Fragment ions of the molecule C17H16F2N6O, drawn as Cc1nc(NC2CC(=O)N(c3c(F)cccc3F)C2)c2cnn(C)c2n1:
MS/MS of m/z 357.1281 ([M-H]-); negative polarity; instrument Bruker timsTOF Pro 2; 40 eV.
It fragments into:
m/z,intensidad,asignación
106.0285,3,
121.0520,29,
128.0322,9,C6H4F2N-
136.0206,10,C7H3FNO-
147.0546,3,
147.0666,5,C7H7N4-
150.0366,43,C8H5FNO-
162.0789,100,C7H8N5-
171.0548,12,C10H7N2O-
186.0789,41,C9H8N5-
191.0633,14,C10H8FN2O-
202.1099,11,C10H12N5-
